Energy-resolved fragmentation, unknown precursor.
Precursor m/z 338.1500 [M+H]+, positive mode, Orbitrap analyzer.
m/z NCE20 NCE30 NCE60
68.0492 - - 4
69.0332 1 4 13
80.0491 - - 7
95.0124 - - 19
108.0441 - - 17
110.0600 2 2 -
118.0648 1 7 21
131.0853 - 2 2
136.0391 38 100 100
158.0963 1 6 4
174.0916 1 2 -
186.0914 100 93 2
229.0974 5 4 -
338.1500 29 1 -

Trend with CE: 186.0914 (C12H12NO+) dominant early, 136.0391 (C7H6NO2+) dominant late.
Fragments	186.0914 C12H12NO+; 136.0391 C7H6NO2+; 118.0648 C8H8N+; 108.0441 C6H6NO+
Formula	C19H19N3O3
Smiles	c1cc(C)ccc1-c1nc(CCNC(=O)c2ccc(=O)n(C)c2)co1
